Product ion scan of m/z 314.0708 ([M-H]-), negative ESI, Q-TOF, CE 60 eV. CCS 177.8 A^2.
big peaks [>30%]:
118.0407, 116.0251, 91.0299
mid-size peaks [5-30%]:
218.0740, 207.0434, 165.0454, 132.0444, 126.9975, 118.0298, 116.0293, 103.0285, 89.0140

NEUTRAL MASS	315.0775
PRECURSOR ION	C16H13ClN3O2-
FRAGMENTS	126.9975 C6H4ClO-; 118.0407 C6H4N3-; 116.0251 C6H2N3-; 91.0299 C5H3N2-; 89.0140 C5HN2-
FORMULA	C16H14ClN3O2
RDBE	11
GROUPS	aniline nitrogen, nitrile, benzene ring, pyridine, aryl chloride
SMILES	N#Cc1ccc(NCc2cc(Cl)c3c(c2)OCCCO3)nc1
